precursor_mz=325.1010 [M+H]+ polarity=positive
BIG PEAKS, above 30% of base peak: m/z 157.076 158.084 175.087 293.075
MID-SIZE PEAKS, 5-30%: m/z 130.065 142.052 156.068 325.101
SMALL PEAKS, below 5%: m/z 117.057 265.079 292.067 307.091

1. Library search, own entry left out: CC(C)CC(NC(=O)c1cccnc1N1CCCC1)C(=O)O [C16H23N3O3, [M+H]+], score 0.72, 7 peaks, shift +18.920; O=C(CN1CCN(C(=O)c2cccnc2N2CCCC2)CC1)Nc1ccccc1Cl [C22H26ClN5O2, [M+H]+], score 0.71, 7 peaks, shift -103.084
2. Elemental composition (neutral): C18H16N2O2S
3. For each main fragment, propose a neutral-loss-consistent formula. 307.091 C18H15N2OS+, 293.075 C17H13N2OS+, 292.067 C17H12N2OS+, 158.084 C10H10N2+, 157.076 C10H9N2+, 156.068 C10H8N2+, 142.052 C9H6N2+
4. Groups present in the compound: ester, methoxy, thioether, benzene ring
5. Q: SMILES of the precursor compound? COC(=O)c1ccccc1SCc1nc2ccccc2nc1C
6. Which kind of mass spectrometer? Orbitrap ID-X
7. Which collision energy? NCE 20/30/60 merged
